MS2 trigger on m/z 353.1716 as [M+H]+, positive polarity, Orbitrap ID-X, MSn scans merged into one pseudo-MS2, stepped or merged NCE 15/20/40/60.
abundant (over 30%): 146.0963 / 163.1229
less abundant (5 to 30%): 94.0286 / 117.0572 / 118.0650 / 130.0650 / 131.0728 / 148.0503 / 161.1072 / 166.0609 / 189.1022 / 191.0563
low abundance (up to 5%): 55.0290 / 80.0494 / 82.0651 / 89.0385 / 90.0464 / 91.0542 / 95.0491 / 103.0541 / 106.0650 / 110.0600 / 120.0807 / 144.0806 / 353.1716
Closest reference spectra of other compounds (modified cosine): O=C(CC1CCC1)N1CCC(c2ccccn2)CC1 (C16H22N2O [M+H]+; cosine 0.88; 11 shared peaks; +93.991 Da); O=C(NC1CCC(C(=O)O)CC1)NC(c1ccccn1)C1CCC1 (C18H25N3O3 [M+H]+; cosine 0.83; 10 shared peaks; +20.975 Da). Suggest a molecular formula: C18H20N6O2. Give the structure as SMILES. O=C(NCc1nc(-c2ccco2)n[nH]1)N1CCC(c2ccccn2)CC1.
